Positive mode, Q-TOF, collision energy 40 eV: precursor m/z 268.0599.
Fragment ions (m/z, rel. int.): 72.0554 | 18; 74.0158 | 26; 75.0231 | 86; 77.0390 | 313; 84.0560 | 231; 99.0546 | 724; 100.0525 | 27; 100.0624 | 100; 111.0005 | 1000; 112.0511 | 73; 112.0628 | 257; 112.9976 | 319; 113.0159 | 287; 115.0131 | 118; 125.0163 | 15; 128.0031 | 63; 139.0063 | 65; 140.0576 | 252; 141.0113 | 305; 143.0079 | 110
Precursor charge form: [M+H]+
Neutral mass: 267.0523
Formula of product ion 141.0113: C7H6ClO+
Characteristic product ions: 77.0390 = phenyl
Based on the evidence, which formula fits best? C10H10ClN5O2
Double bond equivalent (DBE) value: 8
Q: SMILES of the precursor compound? Cn1nnc(NC(=O)COc2ccc(Cl)cc2)n1
